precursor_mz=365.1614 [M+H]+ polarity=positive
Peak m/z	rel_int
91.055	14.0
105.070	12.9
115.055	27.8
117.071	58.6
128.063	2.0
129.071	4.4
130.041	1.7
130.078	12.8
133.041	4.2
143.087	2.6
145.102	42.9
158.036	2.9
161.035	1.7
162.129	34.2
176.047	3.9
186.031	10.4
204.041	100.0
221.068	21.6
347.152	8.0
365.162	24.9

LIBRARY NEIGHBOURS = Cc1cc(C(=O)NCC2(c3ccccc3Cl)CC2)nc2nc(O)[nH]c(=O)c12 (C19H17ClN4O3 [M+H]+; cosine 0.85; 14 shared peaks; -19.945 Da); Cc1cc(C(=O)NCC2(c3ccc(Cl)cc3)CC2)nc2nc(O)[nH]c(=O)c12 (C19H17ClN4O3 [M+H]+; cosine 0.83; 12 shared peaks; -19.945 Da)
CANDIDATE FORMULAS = C11H22FN8O3P (+1.3 ppm), C20H20N4O3 (+1.6 ppm), C8H20F4N10S (+3.3 ppm); 83 CHNOPSFCl formulas within 10 ppm
FORMULA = C20H20N4O3
FRAGMENTS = 204.041 C9H6N3O3+; 145.102 C11H13+; 117.071 C9H9+
SMILES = Cc1ccccc1C1(CNC(=O)c2cc(C)c3c(=O)[nH]c(O)nc3n2)CC1
NAME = 2-hydroxy-5-methyl-N-{[1-(2-methylphenyl)cyclopropyl]methyl}-4-oxo-3H,4H-pyrido[2,3-d]pyrimidine-7-carboxamide
INSTRUMENT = Bruker timsTOF Pro 2
COLLISION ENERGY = 20/40/60 eV combined
CCS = 185.7
